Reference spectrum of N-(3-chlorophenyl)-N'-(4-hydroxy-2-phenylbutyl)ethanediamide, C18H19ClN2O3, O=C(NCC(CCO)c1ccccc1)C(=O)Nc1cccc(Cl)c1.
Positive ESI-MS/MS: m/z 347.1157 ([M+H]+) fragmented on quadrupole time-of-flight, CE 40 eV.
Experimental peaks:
| m/z | Int. |
| :--- | :--- |
| 91.054 | 47 |
| 93.058 | 3 |
| 103.055 | 4 |
| 105.070 | 7 |
| 115.054 | 4 |
| 116.063 | 9 |
| 120.081 | 5 |
| 126.011 | 6 |
| 128.027 | 11 |
| 129.071 | 14 |
| 131.086 | 100 |
| 145.065 | 3 |
| 146.060 | 3 |
| 148.113 | 3 |
| 154.006 | 10 |
| 156.082 | 3 |
| 174.092 | 3 |
